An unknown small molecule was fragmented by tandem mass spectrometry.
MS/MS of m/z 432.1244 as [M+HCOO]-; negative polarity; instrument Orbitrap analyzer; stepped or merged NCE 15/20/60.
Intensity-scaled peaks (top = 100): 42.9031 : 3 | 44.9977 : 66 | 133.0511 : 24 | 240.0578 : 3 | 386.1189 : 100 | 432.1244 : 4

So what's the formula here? C19H19ClFN5O. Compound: N-[(3-CHLORO-4-FLUOROPHENYL)METHYL]-1-{[1,2,4]TRIAZOLO[4,3-A]PYRIDIN-3-YL}PIPERIDINE-4-CARBOXAMIDE. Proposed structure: O=C(NCc1ccc(F)c(Cl)c1)C1CCN(c2nnc3ccccn23)CC1.
